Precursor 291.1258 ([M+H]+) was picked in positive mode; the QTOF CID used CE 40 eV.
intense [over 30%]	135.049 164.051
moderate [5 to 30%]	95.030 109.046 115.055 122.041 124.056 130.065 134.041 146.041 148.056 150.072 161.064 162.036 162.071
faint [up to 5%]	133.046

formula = C14H15FN4O2
smiles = CC1COCCN1C(=O)c1cn(-c2ccc(F)cc2)nn1
